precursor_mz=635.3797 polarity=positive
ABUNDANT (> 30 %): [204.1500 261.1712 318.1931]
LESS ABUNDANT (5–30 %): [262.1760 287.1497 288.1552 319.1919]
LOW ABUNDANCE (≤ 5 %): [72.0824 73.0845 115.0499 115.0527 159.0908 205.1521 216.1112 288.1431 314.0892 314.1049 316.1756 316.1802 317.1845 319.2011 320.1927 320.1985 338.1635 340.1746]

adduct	[2M+H]+
formula	C16H23N5O2
name	N-{1-[2-(dimethylamino)ethyl]-1H-indol-6-yl}-2-[(methylcarbamoyl)amino]acetamide
smiles	CNC(=O)NCC(=O)Nc1ccc2ccn(CCN(C)C)c2c1
instrument	Bruker timsTOF Pro 2
collision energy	40 eV
ccs	236.8
